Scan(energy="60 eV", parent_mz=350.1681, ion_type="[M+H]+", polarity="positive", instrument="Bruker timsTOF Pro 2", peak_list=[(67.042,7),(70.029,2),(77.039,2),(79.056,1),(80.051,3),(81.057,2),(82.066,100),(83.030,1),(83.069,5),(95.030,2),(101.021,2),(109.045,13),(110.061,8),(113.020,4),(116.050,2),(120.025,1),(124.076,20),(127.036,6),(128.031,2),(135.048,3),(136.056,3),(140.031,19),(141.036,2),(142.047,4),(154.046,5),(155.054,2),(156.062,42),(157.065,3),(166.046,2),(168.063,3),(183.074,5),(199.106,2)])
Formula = C18H21F2N3O2
Smiles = Cc1noc(C)c1C(C)C(=O)N1CCN(c2cc(F)ccc2F)CC1
